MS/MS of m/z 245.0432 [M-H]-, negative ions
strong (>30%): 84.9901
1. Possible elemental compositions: C11H9F3O3 (+0.4 ppm), C17H10S (+0.6 ppm), C6H15FN2O3S2 (-1.4 ppm), C9H6N6O3 (+1.4 ppm), C8H16ClFO3S (+4.9 ppm); 15 CHNOPSFCl formulas within 5 ppm
2. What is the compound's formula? C11H9F3O3
3. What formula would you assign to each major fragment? 84.9901 CF3O-
4. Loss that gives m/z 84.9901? C10H8O2
5. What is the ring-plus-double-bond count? 6
6. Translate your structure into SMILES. O=C(O)C1(c2cccc(OC(F)(F)F)c2)CC1
7. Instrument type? Orbitrap ID-X
8. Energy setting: NCE 60
